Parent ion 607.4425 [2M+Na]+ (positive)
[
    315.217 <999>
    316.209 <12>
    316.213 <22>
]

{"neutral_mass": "292.2263", "formula": "C16H28N4O", "instrument": "Bruker timsTOF Pro 2", "collision_energy": "stepped 20/40/60 eV", "ccs": "266.6"}
